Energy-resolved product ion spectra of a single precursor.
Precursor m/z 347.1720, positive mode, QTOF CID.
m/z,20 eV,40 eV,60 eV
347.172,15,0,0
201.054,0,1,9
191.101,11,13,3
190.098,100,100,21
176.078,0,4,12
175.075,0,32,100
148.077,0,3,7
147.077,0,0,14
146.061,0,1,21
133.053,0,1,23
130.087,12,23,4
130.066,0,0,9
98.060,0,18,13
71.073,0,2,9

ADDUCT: [M+H]+
FRAGMENTS: 190.098 C10H12N3O+, 130.087 C6H12NO2+, 98.060 C5H8NO+
FORMULA: C17H22N4O4
SMILES: COC(=O)NC(C(=O)Nc1cc(-c2ccccc2OC)n[nH]1)C(C)C
NAME: methyl N-(1-{[3-(2-methoxyphenyl)-1H-pyrazol-5-yl]carbamoyl}-2-methylpropyl)carbamate
